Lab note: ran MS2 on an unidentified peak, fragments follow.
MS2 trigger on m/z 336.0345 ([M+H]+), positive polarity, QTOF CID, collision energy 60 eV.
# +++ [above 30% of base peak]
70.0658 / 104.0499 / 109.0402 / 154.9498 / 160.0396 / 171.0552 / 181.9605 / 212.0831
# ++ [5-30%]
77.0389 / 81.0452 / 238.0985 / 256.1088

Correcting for [M+H]+, the parent compound comes out at 336.0345 - 1.0073 = 335.0272 Da.
Allowing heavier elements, C14H14BrN3O2 fits at +0.8 ppm (RDBE 9).
Main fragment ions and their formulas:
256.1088 C14H14N3O2+, loss of hydrogen bromide (BrH)
238.0985 C14H12N3O+, loss of BrH3O
212.0831 C12H10N3O+, loss of C2H5BrO
171.0552 C10H7N2O+, loss of C4H8BrNO
154.9498 C6H4Br+, loss of C8H11N3O2
81.0452 C4H5N2+, loss of C10H10BrNO2
77.0389 C6H5+, loss of C8H10BrN3O2; phenyl
70.0658 C4H8N+, loss of C10H7BrN2O2; pyrrolinium (proline/pyrrolidine immonium)
Observed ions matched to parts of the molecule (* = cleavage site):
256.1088 *c1ccccc1Oc1cc(N2CCC(O)C2)ncn1
238.0985 *c1ccccc1Oc1cc(N2CCC(*)C2)ncn1
171.0552 *c1cc(Oc2ccccc2*)ncn1
154.9498 *c1ccccc1Br
Best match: OC1CCN(c2cc(Oc3ccccc3Br)ncn2)C1 [C14H14BrN3O2]
